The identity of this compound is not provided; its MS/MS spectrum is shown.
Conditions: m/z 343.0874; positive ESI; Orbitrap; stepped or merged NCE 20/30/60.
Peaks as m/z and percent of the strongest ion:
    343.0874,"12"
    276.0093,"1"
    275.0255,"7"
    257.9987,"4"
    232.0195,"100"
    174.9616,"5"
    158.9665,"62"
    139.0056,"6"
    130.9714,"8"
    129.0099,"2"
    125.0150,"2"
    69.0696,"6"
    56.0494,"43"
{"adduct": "[M+H]+", "formula": "C15H19ClN2O3S", "smiles": "O=C(NC1CCCC1)N1CC(S(=O)(=O)c2ccc(Cl)cc2)C1"}
